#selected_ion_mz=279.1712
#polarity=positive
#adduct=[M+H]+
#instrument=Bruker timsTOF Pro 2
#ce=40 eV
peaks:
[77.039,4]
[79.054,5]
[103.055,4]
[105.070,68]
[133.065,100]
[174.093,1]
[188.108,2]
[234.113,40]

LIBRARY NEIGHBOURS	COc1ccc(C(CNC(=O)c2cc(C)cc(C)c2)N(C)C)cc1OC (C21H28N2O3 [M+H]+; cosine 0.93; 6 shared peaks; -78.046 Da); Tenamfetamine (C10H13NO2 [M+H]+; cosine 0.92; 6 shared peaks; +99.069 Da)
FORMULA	C15H22N2O3
DIAGNOSTIC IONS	77.039 = phenyl
SMILES	Cc1ccc(C)c(C(=O)N(CCN(C)C)CC(=O)O)c1
